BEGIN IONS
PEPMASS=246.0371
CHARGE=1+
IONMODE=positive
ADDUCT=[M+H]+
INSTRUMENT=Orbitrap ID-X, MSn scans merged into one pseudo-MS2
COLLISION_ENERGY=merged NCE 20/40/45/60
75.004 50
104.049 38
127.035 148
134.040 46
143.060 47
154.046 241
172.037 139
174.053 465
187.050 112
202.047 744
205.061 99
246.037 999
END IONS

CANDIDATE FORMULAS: C7H11Cl2F2N3 (+0.1 ppm), C10H6F3NO3 (-0.6 ppm), C6H5F2N7S (+1.2 ppm), C8H11N3O2S2 (+2.3 ppm), C5H7ClF3N5O (+2.9 ppm); 14 CHNOPSFCl formulas within 5 ppm
FORMULA: C10H6F3NO3
FRAGMENTS: 202.047 C9H7F3NO+, 174.053 C8H7F3N+, 172.037 C8H5F3N+, 154.046 C8H6F2N+, 104.049 C7H6N+
NEUTRAL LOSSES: CO2 (carbon dioxide) to 202.047
RDBE: 7
SMILES: Cc1cc(C(F)(F)F)c2cc(C(=O)O)oc2n1
